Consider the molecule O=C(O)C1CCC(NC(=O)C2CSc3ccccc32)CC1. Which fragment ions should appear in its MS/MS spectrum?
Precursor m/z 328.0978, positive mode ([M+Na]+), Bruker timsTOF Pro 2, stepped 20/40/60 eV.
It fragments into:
mz,intensity,formula
328.1014,100,C16H19NNaO3S+
201.0523,35,
199.0609,24,
199.0536,41,
171.0204,47,
140.0715,49,C7H10NO2+
140.0660,24,
CCS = 180.1
